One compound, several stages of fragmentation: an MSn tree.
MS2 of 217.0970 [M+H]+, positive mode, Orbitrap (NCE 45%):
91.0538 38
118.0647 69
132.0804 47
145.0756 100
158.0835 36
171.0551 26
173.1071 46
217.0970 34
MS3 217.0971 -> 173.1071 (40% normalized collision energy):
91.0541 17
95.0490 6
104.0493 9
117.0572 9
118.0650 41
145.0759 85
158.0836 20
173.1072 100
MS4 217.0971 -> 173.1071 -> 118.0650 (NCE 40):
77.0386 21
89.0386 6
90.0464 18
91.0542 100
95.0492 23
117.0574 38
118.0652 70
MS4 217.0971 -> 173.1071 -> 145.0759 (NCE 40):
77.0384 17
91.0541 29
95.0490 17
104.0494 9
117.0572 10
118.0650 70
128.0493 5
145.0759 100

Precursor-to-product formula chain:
C12H13N2O2+ -(CO2)-> C11H13N2+ -(C3H5N)-> C8H8N+
C12H13N2O2+ -(CO2)-> C11H13N2+ -(C2H4)-> C9H9N2+
Question: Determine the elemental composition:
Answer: C12H12N2O2
Question: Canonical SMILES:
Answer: CCc1c(C(=O)O)cnn1-c1ccccc1
Question: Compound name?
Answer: 5-ethyl-1-phenyl-1H-pyrazole-4-carboxylic acid
